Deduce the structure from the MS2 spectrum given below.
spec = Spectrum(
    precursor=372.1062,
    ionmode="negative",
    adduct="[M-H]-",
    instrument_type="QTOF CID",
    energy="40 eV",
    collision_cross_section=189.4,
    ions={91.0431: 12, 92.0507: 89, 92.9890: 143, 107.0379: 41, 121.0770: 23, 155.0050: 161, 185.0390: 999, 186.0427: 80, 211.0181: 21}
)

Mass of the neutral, [M-H]- basis: 372.1062 + 1.0073 = 373.1135 Da
10 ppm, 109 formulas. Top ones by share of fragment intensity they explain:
C13H17F2N7O2S +0.6 ppm, 100%
C15H23N3O4S2 +1.3 ppm, 100%
C12H24FN3O5S2 -1.8 ppm, 99%
C14H25ClFNO5S +2.3 ppm, 100%
Tied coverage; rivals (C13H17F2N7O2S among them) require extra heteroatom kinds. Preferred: C15H23N3O4S2, +1.3 ppm, RDBE 6.
Fragment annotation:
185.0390 C7H9N2O2S-, loss of C8H13NO2S
155.0050 C6H5NO2S-, loss of C9H17N2O2S
92.9890 CH3NO2S-, loss of C14H19N2O2S
92.0507 C6H6N-, loss of C9H16N2O4S2
Proposed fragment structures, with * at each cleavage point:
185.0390 *Nc1ccc(S(=O)(=O)NC)cc1
92.9890 *S(=O)(=O)NC
92.0507 *Nc1ccc(*)cc1
Spectrum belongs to N,N-diethyl-2-[({[4-(methylsulfamoyl)phenyl]carbamoyl}methyl)sulfanyl]acetamide (C15H23N3O4S2); structure given as C(SCC(=O)Nc1ccc(S(=O)(=O)NC)cc1)C(=O)N(CC)CC.
